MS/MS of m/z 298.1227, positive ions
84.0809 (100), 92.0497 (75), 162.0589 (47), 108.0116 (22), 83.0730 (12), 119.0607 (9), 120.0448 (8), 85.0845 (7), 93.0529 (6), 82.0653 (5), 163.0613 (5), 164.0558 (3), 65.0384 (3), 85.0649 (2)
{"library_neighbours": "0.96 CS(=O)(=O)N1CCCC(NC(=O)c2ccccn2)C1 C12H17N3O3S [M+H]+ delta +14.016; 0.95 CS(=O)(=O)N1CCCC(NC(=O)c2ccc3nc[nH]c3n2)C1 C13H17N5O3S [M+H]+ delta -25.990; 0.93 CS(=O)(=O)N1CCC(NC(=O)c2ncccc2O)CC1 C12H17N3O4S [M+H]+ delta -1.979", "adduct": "[M+H]+", "formula": "C13H19N3O3S", "smiles": "Cc1cccc(C(=O)NC2CCCN(S(C)(=O)=O)C2)n1", "name": "N-(1-methanesulfonylpiperidin-3-yl)-6-methylpyridine-2-carboxamide", "instrument": "Bruker timsTOF Pro 2", "collision_energy": "40 eV", "ccs": "164.7"}
